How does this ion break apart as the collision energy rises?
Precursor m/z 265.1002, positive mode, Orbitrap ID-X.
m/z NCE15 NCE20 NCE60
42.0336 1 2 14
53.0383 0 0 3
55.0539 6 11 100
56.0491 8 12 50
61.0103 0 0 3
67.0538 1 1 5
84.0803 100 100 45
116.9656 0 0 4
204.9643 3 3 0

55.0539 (C4H7+) becomes the base peak at high energy, while 84.0803 (C5H10N+) holds that role at low energy.
1. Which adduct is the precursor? [M+H]+
2. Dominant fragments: 84.0803 C5H10N+, 56.0491 C3H6N+, 55.0539 C4H7+, 42.0336 C2H4N+
3. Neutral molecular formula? C13H16N2O2S
4. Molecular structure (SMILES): COc1ccc2nc(OC3CCNCC3)sc2c1
